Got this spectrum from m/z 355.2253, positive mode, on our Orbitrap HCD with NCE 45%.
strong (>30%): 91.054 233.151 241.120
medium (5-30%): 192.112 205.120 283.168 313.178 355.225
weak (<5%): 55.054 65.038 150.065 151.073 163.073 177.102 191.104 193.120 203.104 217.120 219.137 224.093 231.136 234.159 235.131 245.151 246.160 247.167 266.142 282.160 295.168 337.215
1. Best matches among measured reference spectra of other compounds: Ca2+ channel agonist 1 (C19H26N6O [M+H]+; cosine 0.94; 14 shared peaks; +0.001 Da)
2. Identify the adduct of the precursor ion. [M+H]+
3. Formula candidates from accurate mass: C18H30F4O2 (-0.5 ppm), C13H28F2N6O3 (-3.0 ppm), C19H26N6O (+3.4 ppm), C21H32F2S (-3.5 ppm); 18 CHNOPSFCl formulas within 5 ppm
4. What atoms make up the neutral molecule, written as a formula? C19H26N6O
5. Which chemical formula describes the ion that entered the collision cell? C19H27N6O+
6. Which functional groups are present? alcohol; benzene ring; imidazole; pyrimidine
7. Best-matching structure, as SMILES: CCC(CO)Nc1nc(NCc2ccccc2)c2ncn(C(C)C)c2n1
8. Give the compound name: roscovitine
9. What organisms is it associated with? Ophioparma ventosa
